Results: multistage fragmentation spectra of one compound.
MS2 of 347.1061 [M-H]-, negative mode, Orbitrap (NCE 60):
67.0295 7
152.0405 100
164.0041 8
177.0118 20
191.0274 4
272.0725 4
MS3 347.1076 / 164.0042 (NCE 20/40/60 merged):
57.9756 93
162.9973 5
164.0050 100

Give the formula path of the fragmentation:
C17H19N2O4S-, minus C10H15O3 gives C7H4N2OS-
Best-fit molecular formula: C17H20N2O4S
Resolved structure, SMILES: COc1cc(C(=O)Nc2nc3c(s2)CCCC3)cc(OC)c1OC
